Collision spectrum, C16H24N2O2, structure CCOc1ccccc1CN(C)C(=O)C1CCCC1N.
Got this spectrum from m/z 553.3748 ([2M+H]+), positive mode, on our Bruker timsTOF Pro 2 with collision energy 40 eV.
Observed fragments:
277.193 100 <C16H25N2O2+>
135.081 18 <C9H11O+>
166.125 11
